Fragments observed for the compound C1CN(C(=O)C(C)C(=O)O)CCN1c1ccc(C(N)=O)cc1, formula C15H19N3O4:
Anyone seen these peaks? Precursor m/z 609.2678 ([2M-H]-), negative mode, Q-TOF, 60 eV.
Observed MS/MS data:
moz=147.057; h=23; ann=C8H7N2O- | moz=149.072; h=9; ann=C8H9N2O- | moz=161.072; h=16; ann=C9H9N2O- | moz=204.114; h=100; ann=C11H14N3O- | moz=260.141; h=37; ann=C14H18N3O2-
CCS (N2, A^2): 225.4
